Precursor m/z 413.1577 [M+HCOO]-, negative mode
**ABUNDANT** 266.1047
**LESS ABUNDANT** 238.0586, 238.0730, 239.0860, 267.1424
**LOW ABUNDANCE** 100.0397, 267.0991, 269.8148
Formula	C18H20N6O3
Rdbe	12
Smiles	c1(C)cc(C)nn1-c1ccc(-c2noc(C3CC(O)CN3C(C)=O)n2)cn1
Instrument	Bruker timsTOF Pro 2
Collision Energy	40 eV
Ccs	285.1
